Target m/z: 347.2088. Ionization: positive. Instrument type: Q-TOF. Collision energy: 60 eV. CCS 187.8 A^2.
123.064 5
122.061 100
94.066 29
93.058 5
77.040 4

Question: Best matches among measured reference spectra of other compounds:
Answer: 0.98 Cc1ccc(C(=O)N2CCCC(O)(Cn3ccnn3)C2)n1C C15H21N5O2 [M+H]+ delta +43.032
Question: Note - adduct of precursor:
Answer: [M+H]+
Question: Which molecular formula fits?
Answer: C18H26N4O3
Question: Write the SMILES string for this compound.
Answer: Cc1cc(C)c(C(=O)NC(c2nc(C(C)C)no2)C2CCOCC2)[nH]1
Question: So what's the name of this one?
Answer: 3,5-dimethyl-N-[(oxan-4-yl)[3-(propan-2-yl)-1,2,4-oxadiazol-5-yl]methyl]-1H-pyrrole-2-carboxamide
